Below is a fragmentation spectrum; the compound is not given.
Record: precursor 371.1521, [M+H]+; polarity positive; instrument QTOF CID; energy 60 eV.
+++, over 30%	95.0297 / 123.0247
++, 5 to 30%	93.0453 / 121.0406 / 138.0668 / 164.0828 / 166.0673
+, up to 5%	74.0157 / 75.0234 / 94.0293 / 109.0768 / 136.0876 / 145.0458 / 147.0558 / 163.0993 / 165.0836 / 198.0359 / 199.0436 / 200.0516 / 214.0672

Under [M+H]+, neutral M equals 371.1521 - 1.0073 = 370.1448 Da.
88 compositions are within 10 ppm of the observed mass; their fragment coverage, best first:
C16H20F2N4O4 -1.2 ppm, 100%
C19H19FN4O3 +1.9 ppm, 100%
C12H19FN10OS +0.1 ppm, 99%
C10H21F2N8O3P +1.6 ppm, 98%
C15H23F4N2O2P +4.0 ppm, 98%
The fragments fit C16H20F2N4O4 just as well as C19H19FN4O3, but the true formula is C19H19FN4O3 (+1.9 ppm, RDBE 12).
Proposed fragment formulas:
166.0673 C9H9FNO+, loss of C10H11N3O2
165.0836 C9H10FN2+, loss of C10H10N2O3
123.0247 C7H4FO+, loss of C12H16N4O2
95.0297 C6H4F+, loss of C13H16N4O3
75.0234 C6H3+, loss of C13H17FN4O3
Structural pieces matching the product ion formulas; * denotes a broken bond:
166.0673 *CCNC(=O)c1ccccc1F
123.0247 *C(=O)c1ccccc1F
95.0297 *c1ccccc1F
75.0234 *c1ccccc1*
Answer: 2-cyclopropaneamido-N-{2-[(2-fluorophenyl)formamido]ethyl}pyridine-4-carboxamide; C19H19FN4O3; c1(NC(=O)C2CC2)cc(C(=O)NCCNC(=O)c2ccccc2F)ccn1
